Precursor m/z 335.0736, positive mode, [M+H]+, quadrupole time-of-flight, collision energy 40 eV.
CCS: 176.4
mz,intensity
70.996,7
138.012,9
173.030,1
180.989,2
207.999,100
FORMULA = C15H15ClN4OS
SMILES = Cc1nc(CN(C)Cc2csc(-c3ccc(Cl)cc3)n2)no1
